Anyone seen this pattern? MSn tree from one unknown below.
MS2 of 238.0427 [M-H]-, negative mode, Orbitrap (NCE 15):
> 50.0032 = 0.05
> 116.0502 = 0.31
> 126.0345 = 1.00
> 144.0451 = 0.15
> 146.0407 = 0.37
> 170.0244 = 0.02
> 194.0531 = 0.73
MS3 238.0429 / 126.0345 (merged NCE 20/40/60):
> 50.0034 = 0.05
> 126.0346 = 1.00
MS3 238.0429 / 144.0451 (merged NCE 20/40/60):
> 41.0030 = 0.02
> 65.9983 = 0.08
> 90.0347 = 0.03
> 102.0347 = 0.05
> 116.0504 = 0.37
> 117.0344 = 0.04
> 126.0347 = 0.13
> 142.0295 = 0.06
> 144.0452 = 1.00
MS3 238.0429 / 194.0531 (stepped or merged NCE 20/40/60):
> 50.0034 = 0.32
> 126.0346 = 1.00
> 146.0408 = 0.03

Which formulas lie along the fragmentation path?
C10H6F2N3O2-, minus CO2 gives C9H6F2N3-
What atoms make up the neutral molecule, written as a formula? C10H7F2N3O2
Give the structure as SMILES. O=C(O)c1nnn(-c2ccccc2)c1C(F)F
